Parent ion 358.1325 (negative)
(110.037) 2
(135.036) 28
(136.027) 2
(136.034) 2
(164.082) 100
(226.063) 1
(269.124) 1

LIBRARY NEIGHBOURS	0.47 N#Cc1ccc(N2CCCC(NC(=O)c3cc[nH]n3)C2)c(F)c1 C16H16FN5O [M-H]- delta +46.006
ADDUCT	[M+HCOO]-
FORMULA	C16H16FN5O
SMILES	C1C(C(N)=O)C(c2cnn(C)c2)CN1c1cccc(F)c1C#N
INSTRUMENT	Bruker timsTOF Pro 2
COLLISION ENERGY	40 eV
CCS	196.4
